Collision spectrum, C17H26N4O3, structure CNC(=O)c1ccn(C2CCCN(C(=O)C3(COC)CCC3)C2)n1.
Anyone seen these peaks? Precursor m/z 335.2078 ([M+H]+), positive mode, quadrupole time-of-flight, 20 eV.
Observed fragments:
#ProductMz	Relative intensity	label
335.209	1.000	C17H27N4O3+
99.081	0.408	C6H11O+
210.149	0.406	C12H20NO2+
191.130	0.146	C10H15N4+
127.076	0.127	C7H11O2+
178.123	0.089	C11H16NO+
67.055	0.062	C5H7+
150.128	0.060	C10H16N+
84.081	0.042	C5H10N+
303.182	0.038	C16H23N4O2+
95.050	0.029	C6H7O+
Ion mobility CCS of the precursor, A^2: 177.7
